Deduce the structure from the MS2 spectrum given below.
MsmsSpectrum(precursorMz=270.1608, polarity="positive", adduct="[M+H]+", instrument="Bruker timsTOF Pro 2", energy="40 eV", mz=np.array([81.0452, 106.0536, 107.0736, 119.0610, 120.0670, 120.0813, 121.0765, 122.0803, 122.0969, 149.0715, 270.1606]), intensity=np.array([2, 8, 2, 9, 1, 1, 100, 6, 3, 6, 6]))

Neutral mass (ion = [M+H]+): 270.1608 - 1.0073 = 269.1535 Da.
Mass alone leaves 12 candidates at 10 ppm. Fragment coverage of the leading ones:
C13H20FN3O2 -1.6 ppm, 89%
C16H19N3O +2.6 ppm, 89%
C13H23N3OS -9.9 ppm, 89%
Fragment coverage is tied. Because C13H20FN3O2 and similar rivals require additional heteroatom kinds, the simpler C16H19N3O is chosen (+2.6 ppm; RDBE 9).
Fragment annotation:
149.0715 C8H9N2O+, loss of C8H11N
121.0765 C7H9N2+, loss of C9H11NO
119.0610 C7H7N2+, loss of C9H13NO
106.0536 C6H6N2+, loss of C10H14NO
The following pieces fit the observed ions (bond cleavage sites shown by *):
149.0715 *C(=O)C1CCn2ccnc2C1
121.0765 *C1CCn2ccnc2C1
119.0610 *C1CCn2ccnc2C1
106.0536 *CCn1ccnc1C*
Output: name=N-methyl-N-(3-methylphenyl)-5H,6H,7H,8H-imidazo[1,2-a]pyridine-7-carboxamide; formula=C16H19N3O; smiles=Cc1cccc(N(C)C(=O)C2CCn3ccnc3C2)c1
